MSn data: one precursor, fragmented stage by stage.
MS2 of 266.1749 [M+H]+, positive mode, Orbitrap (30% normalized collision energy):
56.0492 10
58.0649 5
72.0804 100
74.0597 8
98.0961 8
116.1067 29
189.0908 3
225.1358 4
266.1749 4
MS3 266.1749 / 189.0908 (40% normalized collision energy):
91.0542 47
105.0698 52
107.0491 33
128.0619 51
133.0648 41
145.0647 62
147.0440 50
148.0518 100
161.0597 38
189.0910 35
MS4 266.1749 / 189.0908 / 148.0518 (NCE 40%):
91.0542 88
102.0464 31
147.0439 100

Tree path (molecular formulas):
C15H24NO3+, minus C3H11NO gives C12H13O2+, minus C3H5 gives C9H8O2+
{"formula": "C15H23NO3", "class": "Benzenoids > Phenol ethers", "name": "oxprenolol", "smiles": "C=CCOc1ccccc1OCC(O)CNC(C)C"}
